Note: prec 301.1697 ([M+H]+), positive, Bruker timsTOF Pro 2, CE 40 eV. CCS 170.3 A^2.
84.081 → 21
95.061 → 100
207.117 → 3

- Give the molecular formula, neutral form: C13H24N4O2S
- Which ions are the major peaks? 207.117 C8H19N2O2S+, 95.061 C5H7N2+, 84.081 C5H10N+
- Does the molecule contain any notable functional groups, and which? tertiary amine; sulfonamide; piperidine; pyrazole
- Translate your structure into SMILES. CCCS(=O)(=O)NC1CCN(Cc2c[nH]nc2C)CC1
- Proper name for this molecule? N-{1-[(3-methyl-1H-pyrazol-4-yl)methyl]piperidin-4-yl}propane-1-sulfonamide
